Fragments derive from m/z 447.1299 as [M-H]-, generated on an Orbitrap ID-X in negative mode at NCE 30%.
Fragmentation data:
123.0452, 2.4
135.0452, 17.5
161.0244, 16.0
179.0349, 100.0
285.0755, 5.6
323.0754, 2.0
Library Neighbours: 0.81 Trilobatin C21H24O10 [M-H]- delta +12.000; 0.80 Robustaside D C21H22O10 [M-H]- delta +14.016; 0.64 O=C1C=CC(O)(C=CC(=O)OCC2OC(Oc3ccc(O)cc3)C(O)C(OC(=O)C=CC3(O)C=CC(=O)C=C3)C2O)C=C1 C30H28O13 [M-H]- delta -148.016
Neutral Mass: 448.1369
Formula: C22H24O10
Class: Organic oxygen compounds > Organooxygen compounds > Carbohydrates and carbohydrate conjugates
Name: populoside
Smiles: O=C(C=Cc1ccc(O)c(O)c1)OCc1ccccc1OC1OC(CO)C(O)C(O)C1O
Reported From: Populus ussuriensis, Populus suaveolens, Populus grandidentata
